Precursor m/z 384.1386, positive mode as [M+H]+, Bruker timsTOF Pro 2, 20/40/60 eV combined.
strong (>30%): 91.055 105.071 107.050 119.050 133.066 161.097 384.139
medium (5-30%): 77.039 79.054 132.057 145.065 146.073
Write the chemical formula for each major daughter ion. 161.097 C11H13O+, 133.066 C9H9O+, 119.050 C8H7O+, 107.050 C7H7O+, 91.055 C7H7+
Provide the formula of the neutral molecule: C20H21N3O3S
Identify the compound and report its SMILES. c1(CNc2ncnc3ccc(S(C)(=O)=O)cc23)ccccc1OC1CCC1
Proposed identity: N-[(2-cyclobutoxyphenyl)methyl]-6-methanesulfonylquinazolin-4-amine
